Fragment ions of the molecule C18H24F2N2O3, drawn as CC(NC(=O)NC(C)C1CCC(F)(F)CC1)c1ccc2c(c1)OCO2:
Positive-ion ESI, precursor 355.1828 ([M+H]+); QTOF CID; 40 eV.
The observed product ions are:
91.0548; 15
119.0497; 25
144.1187; 3
149.0604; 100
